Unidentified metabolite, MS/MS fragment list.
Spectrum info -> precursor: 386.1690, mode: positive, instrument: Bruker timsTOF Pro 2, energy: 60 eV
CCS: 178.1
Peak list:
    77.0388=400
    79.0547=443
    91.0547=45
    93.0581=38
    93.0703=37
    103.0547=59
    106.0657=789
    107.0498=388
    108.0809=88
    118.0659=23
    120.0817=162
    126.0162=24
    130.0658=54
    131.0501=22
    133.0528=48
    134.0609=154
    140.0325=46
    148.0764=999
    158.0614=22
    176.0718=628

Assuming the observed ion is [M+H]+, M is 386.1690 - 1.0073 = 385.1617 Da.
86 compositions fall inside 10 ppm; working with C18H22F3N3O3 (+1.0 ppm; RDBE 8).
What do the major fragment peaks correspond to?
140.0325 C4H5F3NO+, loss of C14H18N2O2
133.0528 C8H7NO+, loss of C10H16F3N2O2
130.0658 C6H9FNO+, loss of C12H14F2N2O2
108.0809 C7H10N+, loss of C11H13F3N2O3
103.0547 C8H7+, loss of C10H16F3N3O3
93.0703 C7H9+, loss of C11H14F3N3O3
91.0547 C7H7+, loss of C11H16F3N3O3
79.0547 C6H7+, loss of C12H16F3N3O3
77.0388 C6H5+, loss of C12H18F3N3O3; phenyl
All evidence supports C18H22F3N3O3 with the connectivity CC(=O)Nc1cc(C(=O)NCC2CCN(C(=O)C(F)(F)F)CC2)ccc1C.
